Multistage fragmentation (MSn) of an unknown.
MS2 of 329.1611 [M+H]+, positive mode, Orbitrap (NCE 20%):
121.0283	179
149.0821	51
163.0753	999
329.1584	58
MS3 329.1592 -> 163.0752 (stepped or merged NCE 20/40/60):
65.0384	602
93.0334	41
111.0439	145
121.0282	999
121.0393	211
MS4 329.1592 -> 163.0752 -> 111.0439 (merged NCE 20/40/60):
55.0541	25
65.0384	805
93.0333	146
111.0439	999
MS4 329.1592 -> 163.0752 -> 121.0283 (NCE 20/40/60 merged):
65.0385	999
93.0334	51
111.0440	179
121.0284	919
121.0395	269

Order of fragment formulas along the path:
C17H21N4O3+ -(C7H10N4O)-> C10H11O2+ -(C4H4)-> C6H7O2+
C17H21N4O3+ -(C7H10N4O)-> C10H11O2+ -(C3H6)-> C7H5O2+
Question: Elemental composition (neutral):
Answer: C17H20N4O3
Question: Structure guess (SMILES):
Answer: n1ccnc(C(=O)NCCNC(=O)c2ccc(OC(C)C)cc2)c1
